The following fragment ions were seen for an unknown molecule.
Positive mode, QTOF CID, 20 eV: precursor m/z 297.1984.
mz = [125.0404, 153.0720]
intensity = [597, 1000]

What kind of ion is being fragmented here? [M+H]+. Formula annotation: C16H25FN2O2. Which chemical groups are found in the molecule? amide, secondary amine, benzene ring, aryl fluoride. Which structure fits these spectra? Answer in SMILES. CCOc1ccc(CNC(CC(C)C)C(=O)NC)cc1F.
